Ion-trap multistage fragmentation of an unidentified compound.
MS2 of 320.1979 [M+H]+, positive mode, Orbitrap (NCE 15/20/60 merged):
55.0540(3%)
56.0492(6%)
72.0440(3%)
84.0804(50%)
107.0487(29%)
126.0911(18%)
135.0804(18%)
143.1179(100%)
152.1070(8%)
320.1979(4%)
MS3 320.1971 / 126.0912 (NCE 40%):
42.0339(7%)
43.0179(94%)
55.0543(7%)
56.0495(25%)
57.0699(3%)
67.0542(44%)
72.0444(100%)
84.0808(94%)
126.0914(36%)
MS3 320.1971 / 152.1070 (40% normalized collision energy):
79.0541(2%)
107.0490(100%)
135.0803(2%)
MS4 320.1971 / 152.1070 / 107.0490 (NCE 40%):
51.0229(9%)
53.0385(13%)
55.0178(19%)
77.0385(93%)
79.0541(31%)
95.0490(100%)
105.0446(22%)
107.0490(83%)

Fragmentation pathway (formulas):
C17H26N3O3+, minus C10H14N2O2 gives C7H12NO+
C17H26N3O3+, minus C8H12N2O2 gives C9H14NO+, minus C2H7N gives C7H7O+
Top-ranked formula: C17H25N3O3
Annotated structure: CC(=O)N1CCC(NC(=O)NC(C)Cc2ccc(O)cc2)CC1
Which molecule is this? 1-(1-acetylpiperidin-4-yl)-3-[1-(4-hydroxyphenyl)propan-2-yl]urea
